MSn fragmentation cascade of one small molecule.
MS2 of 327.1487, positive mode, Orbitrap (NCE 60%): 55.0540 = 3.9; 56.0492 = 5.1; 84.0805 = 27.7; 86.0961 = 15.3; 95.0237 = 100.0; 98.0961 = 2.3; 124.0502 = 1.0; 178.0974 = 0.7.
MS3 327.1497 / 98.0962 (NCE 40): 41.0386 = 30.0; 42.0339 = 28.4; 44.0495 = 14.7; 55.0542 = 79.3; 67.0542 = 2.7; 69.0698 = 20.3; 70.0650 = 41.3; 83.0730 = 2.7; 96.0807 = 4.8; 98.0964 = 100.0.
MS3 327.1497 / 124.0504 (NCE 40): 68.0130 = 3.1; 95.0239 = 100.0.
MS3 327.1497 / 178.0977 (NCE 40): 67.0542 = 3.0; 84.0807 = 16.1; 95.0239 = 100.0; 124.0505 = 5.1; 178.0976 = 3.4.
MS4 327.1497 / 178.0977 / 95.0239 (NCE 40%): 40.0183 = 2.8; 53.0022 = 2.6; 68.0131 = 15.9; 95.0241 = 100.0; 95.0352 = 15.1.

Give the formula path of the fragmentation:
C14H23N4O3S+, minus C9H17NO2S gives C5H6N3O+
C14H23N4O3S+, minus C5H11NO2S gives C9H12N3O+, minus C5H9N gives C4H3N2O+
Precursor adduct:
[M+H]+
Provide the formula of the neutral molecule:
C14H22N4O3S
What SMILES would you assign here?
O=C(c1cn[nH]c1)N1CCC(S(=O)(=O)N2CCCCC2)CC1
